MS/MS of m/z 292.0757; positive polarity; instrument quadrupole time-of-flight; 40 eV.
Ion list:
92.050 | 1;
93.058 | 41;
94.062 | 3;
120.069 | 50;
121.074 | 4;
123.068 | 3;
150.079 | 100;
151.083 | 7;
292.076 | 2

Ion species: [M+H]+
Which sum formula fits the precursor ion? C13H14N3O3S+
Calculated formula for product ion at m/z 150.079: C8H10N2O+
Identify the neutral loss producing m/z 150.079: C5H4NO2S
Neutral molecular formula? C13H13N3O3S
Sum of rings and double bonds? 9
Please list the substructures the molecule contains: aniline nitrogen; sulfonamide; pyridine
Give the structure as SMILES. O=S(=O)(Nc1cnc2c(c1)COCC2)c1cccnc1
